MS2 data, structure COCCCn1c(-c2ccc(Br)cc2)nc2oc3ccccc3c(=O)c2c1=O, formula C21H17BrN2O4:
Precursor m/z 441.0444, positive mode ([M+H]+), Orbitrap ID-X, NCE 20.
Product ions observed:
big peaks [> 30 %]:
441.0442 [C21H18BrN2O4+]
mid-size peaks [5–30 %]:
73.0643 [C4H9O+] / 409.0181 [C20H14BrN2O3+]
small peaks [≤ 5 %]:
45.0332 [C2H5O+] / 49.0060 / 368.9863 [C17H10BrN2O3+]
